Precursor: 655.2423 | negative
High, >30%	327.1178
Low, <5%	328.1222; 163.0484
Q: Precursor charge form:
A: [2M-H]-
Q: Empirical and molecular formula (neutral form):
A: C13H15F3N6O
Q: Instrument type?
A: Bruker timsTOF Pro 2
Q: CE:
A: 40 eV
Q: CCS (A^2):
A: 252.4
